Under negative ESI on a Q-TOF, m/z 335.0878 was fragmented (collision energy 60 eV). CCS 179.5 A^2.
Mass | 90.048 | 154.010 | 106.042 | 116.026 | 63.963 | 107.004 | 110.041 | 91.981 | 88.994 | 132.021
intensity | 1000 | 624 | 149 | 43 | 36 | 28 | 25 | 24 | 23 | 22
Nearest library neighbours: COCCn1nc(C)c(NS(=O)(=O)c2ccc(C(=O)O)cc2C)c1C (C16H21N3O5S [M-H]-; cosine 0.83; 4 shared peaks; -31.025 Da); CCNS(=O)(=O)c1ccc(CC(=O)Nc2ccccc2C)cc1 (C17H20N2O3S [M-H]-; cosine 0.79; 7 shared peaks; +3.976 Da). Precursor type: [M-H]-. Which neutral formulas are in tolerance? C16H17FN2O3S (+2.0 ppm), C13H24ClF3S2 (-2.8 ppm), C14H25O3PS2 (-9.5 ppm); 93 CHNOPSFCl formulas within 10 ppm. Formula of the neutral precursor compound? C16H17FN2O3S. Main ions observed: 116.026 C8H4O-; 90.048 C7H6-; 63.963 O2S-. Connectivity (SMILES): c1cc(CC(=O)Nc2cccc(F)c2)ccc1S(=O)(=O)NCC.
